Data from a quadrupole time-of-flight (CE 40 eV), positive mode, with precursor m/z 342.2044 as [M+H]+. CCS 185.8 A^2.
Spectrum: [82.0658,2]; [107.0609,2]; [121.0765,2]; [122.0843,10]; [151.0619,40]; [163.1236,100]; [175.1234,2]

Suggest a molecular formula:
C17H23N7O
Which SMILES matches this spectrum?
CC1(C)CN(C(=O)c2nc3n(n2)CCCN3)C1c1nccn1C1CC1
